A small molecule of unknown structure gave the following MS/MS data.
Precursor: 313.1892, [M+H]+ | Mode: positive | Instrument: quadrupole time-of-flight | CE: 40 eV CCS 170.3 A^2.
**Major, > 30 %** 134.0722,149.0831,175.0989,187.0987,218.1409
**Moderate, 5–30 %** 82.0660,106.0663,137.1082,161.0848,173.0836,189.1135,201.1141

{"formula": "C15H20N8", "groups": "tertiary amine; aniline nitrogen; pyrrolidine; imidazole", "smiles": "Cc1cn2nc(NC3CCN(Cc4cnnn4C)C3)ccc2n1", "name": "1-[(1-methyl-1H-1,2,3-triazol-5-yl)methyl]-N-{2-methylimidazo[1,2-b]pyridazin-6-yl}pyrrolidin-3-amine"}
